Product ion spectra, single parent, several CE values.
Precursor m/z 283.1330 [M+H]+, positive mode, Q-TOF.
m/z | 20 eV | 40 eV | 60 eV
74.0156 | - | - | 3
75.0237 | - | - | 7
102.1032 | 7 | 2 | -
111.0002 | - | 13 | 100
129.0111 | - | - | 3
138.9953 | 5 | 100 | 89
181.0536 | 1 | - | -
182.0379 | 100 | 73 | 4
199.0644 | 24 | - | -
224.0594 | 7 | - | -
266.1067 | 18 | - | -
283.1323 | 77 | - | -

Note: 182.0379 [C9H9ClNO+] is the top peak at low CE, replaced by 111.0002 [C6H4Cl+] once the energy is high.
Fragments: 266.1067 C13H17ClN3O+; 182.0379 C9H9ClNO+; 138.9953 C7H4ClO+; 111.0002 C6H4Cl+
Formula: C13H19ClN4O
Smiles: CC(C)NC(N)=NCCNC(=O)c1ccc(Cl)cc1
